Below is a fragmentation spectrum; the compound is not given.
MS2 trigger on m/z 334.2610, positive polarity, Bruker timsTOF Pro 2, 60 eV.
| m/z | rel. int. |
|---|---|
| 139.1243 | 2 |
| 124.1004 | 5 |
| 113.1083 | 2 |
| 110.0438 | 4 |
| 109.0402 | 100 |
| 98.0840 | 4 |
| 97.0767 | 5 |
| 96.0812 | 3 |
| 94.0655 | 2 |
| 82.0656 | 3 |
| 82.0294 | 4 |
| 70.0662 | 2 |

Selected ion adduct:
[M+H]+
What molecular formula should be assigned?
C18H31N5O
Resolved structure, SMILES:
CCC(CC)n1ncc(C(=O)N2CC(N3CCN(C)CC3)C2)c1C
